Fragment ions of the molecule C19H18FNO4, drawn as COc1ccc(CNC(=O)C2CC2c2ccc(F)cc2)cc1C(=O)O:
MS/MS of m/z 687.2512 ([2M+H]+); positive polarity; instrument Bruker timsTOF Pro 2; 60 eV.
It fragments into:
BIG PEAKS	165.0553, 326.1188 [C19H17FNO3+]
MID-SIZE PEAKS	133.0286 [C8H5O2+], 135.0444 [C8H7O2+]
